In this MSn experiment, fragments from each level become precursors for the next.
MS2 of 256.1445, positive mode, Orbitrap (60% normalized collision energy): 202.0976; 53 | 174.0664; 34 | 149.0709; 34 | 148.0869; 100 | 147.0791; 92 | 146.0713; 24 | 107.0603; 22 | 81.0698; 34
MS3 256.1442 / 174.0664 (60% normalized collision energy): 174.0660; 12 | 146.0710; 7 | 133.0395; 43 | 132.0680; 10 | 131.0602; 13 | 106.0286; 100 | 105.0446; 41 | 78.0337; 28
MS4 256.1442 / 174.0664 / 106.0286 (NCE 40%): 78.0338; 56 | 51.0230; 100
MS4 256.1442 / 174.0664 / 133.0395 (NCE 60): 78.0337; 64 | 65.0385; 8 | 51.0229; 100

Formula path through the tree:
C15H18N3O+, minus C6H10 gives C9H8N3O+, minus C2H3N gives C7H5N2O+
adduct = [M+H]+
formula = C15H17N3O
smiles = Cc1nc2ccc(NC(=O)C3CC4CC4C3)cc2[nH]1
